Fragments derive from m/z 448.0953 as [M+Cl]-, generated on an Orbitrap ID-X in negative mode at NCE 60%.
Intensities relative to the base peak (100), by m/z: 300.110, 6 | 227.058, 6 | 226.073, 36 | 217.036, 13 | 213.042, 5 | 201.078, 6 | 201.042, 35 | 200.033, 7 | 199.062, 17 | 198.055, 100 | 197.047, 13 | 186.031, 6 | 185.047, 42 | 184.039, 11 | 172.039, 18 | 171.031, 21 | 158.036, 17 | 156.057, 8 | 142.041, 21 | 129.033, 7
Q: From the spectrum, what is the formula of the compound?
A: C20H20ClN5O3
Q: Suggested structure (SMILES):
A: O=c1[nH]cnc2cc(N3CCN(C(C)c4ccccc4Cl)CC3)c([N+](=O)[O-])cc12
